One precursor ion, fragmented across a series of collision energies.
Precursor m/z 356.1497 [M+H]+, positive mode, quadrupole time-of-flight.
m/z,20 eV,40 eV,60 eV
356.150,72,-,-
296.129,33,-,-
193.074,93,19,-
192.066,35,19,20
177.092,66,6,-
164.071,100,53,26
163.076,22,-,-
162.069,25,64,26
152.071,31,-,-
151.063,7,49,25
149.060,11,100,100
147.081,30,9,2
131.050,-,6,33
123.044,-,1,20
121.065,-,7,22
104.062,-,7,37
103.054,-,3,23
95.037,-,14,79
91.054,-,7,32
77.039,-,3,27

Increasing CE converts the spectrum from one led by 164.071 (C9H10NO2+) to one led by 149.060 (C9H9O2+).
{"fragments": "296.129 C18H18NO3+, 193.074 C10H11NO3+, 192.066 C10H10NO3+, 177.092 C11H13O2+, 164.071 C9H10NO2+, 163.076 C10H11O2+, 162.069 C10H10O2+, 152.071 C8H10NO2+", "formula": "C20H21NO5", "name": "N-(2,3-dihydro-1,4-benzodioxin-6-yl)-2-[2-methoxy-4-(prop-1-en-1-yl)phenoxy]acetamide", "smiles": "CC=Cc1ccc(OCC(=O)Nc2ccc3c(c2)OCCO3)c(OC)c1"}
